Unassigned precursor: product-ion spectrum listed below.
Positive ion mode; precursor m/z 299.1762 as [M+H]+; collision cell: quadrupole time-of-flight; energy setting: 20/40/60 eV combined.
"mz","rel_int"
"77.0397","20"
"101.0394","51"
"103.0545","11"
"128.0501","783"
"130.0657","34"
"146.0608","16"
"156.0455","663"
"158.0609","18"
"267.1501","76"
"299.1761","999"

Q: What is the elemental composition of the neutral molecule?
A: C18H22N2O2
Q: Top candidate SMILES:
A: COCC1CCCCN(C(=O)c2cncc3ccccc23)C1
Q: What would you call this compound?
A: 4-[3-(methoxymethyl)azepane-1-carbonyl]isoquinoline
